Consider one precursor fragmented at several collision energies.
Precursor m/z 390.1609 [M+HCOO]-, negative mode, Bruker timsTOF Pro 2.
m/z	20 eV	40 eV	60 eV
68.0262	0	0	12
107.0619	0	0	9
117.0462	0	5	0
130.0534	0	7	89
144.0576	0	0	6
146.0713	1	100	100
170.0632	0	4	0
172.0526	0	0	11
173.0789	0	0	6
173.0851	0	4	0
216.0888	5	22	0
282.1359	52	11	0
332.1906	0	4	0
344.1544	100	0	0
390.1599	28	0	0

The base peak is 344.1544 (C17H22N5OS-) when the collision energy is low and 146.0713 (C8H8N3-) when it is high.
1. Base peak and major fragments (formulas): 344.1544 C17H22N5OS-; 282.1359 C15H16N5O-; 216.0888 C10H10N5O-; 146.0713 C8H8N3-; 130.0534 C8H6N2-; 68.0262 C2H2N3-
2. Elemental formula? C17H23N5OS
3. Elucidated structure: CCSC1CCC(NC(=O)NCc2cccc(-n3cncn3)c2)C1
4. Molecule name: 3-[3-(ethylsulfanyl)cyclopentyl]-1-{[3-(1H-1,2,4-triazol-1-yl)phenyl]methyl}urea
